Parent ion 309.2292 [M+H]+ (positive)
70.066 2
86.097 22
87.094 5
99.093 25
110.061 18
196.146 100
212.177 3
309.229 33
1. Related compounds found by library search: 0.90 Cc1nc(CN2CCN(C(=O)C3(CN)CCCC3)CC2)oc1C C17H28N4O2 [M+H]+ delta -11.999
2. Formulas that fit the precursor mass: C16H28N4O2 (+2.3 ppm), C15H32O6 (+6.6 ppm), C11H26F2N8 (-9.5 ppm); 10 CHNOPSFCl formulas within 10 ppm
3. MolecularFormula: C16H28N4O2
4. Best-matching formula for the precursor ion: C16H29N4O2+
5. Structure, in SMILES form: CC(C)(C)C(N)C(=O)N1CCN(Cc2nc(C)c(C)o2)CC1
6. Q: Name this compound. 2-amino-1-{4-[(4,5-dimethyl-1,3-oxazol-2-yl)methyl]piperazin-1-yl}-3,3-dimethylbutan-1-one
7. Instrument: Bruker timsTOF Pro 2
8. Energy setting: 20/40/60 eV combined
9. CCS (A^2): 171.7
